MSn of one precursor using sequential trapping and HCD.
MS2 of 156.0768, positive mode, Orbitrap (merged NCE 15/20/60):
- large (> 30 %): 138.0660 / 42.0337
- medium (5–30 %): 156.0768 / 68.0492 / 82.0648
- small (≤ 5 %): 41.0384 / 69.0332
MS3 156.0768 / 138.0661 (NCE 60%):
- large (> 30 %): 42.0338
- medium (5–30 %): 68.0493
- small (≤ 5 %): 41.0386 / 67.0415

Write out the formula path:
C6H10N3O2+, minus H2O gives C6H8N3O+
{"adduct": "[M+H]+", "formula": "C6H9N3O2", "smiles": "Cn1cc(CCC(=O)O)nn1"}
